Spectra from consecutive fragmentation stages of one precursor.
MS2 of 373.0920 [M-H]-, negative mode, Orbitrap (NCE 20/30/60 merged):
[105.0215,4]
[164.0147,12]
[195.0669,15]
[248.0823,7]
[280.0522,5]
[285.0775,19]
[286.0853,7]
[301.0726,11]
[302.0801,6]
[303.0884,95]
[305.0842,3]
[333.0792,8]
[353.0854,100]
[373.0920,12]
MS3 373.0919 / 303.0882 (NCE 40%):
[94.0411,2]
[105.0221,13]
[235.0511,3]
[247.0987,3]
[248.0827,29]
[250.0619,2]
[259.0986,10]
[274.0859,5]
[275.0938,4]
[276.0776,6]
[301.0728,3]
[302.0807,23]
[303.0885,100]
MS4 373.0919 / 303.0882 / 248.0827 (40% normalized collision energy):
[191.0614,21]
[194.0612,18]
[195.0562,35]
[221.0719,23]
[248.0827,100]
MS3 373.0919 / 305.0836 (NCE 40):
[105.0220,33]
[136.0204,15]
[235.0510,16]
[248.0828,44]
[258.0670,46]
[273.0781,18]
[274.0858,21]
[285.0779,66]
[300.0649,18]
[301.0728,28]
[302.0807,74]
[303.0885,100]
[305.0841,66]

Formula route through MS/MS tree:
C18H12F3N4O2-, minus CHF3 gives C17H11N4O2-, minus C2HNO gives C15H10N3O-
C18H12F3N4O2-, minus CH2F2O gives C17H10FN4O-
FORMULA	C18H13F3N4O2
SMILES	O=C(Nc1ccc(OC(F)F)cc1F)c1cccc(Nc2ncccn2)c1
